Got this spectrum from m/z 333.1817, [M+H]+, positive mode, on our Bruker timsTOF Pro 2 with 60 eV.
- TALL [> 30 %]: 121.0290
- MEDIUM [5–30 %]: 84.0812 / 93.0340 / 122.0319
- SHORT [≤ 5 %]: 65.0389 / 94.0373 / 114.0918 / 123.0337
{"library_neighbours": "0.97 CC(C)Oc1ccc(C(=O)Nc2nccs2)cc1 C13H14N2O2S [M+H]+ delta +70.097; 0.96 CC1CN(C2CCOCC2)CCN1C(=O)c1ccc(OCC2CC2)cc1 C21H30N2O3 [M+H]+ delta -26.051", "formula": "C18H24N2O4", "precursor_ion": "C18H25N2O4+", "fragments": "121.0290 C7H5O2+, 93.0340 C6H5O+, 84.0812 C5H10N+", "groups": "amide; benzene ring; piperidine", "smiles": "NC(=O)COc1ccccc1C(=O)N1CCCC(OCC2CC2)C1", "name": "2-{2-[3-(cyclopropylmethoxy)piperidine-1-carbonyl]phenoxy}acetamide"}
